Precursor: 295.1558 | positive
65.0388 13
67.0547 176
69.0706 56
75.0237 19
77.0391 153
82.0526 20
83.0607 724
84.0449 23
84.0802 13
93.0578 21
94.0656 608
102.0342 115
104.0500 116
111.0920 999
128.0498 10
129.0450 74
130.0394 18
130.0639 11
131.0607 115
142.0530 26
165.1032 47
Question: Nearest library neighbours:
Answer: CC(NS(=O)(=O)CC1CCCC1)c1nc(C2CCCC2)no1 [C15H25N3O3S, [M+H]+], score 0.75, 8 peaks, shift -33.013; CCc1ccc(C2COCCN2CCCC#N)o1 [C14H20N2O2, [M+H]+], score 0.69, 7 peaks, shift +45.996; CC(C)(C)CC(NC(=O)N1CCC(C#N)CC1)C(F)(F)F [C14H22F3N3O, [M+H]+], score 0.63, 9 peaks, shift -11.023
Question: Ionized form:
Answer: [M+H]+
Question: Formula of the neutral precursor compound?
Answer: C17H18N4O
Question: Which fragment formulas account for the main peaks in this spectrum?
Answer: 131.0607 C8H7N2+; 129.0450 C8H5N2+; 111.0920 C6H11N2+; 104.0500 C7H6N+; 102.0342 C7H4N+; 83.0607 C4H7N2+; 77.0391 C6H5+; 67.0547 C5H7+
Question: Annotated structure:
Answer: N#Cc1ccccc1N1CC(c2nc(C3CCCC3)no2)C1
Question: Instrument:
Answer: Bruker timsTOF Pro 2
Question: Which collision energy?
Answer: 60 eV
Question: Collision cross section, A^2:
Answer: 168.4
